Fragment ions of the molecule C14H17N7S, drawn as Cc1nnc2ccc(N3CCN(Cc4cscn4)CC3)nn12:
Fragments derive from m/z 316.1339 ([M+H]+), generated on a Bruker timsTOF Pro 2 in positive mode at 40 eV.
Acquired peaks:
{"mz_array": [70.995,82.053,83.060,84.069,98.006,110.071,112.022,134.072,135.067,139.034,162.078,163.085,167.052,176.095,190.109,207.071,217.119,219.137,233.083,316.134], "intensity_array": [9,5,35,44,100,5,23,5,80,30,15,12,10,28,18,5,13,13,5,34], "assignment": ["","C4H6N2+","C4H7N2+","C4H8N2+","C4H4NS+","","C5H6NS+","","C6H7N4+","C6H7N2S+","C7H8N5+","C7H9N5+","C7H9N3S+","C8H10N5+","C9H12N5+","","C10H13N6+","C10H15N6+","","C14H18N7S+"]}
